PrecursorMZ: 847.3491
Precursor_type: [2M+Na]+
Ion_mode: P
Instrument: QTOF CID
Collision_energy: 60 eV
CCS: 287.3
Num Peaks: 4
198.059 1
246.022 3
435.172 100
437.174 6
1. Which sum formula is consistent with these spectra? C23H28N2O3S
2. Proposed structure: O=C(NCC1CS(=O)(=O)c2ccccc21)NC1CCCC(c2ccccc2)CC1
3. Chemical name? 3-[(1,1-dioxo-2,3-dihydro-1lambda6-benzothiophen-3-yl)methyl]-1-(4-phenylcycloheptyl)urea
